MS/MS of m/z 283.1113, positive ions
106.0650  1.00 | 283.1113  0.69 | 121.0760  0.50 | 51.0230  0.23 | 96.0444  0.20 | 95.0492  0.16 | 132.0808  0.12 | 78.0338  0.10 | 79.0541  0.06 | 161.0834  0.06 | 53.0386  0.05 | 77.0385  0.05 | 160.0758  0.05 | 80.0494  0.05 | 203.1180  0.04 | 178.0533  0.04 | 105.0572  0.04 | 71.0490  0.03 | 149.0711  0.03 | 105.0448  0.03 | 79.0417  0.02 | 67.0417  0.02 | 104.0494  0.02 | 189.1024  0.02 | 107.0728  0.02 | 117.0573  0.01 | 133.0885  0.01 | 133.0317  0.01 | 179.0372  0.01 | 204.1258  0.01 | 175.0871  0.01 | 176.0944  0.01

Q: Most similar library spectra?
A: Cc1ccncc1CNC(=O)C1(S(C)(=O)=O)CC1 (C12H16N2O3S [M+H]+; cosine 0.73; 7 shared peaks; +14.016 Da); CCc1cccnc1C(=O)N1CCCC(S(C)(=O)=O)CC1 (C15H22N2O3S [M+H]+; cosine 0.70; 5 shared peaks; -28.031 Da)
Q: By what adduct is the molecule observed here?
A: [M+H]+
Q: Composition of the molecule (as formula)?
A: C13H18N2O3S
Q: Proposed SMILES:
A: CC(NC(=O)C1(S(C)(=O)=O)CCC1)c1cccnc1
Q: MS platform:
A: Orbitrap ID-X, MSn scans merged into one pseudo-MS2
Q: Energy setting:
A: stepped or merged NCE 20/30/40/60
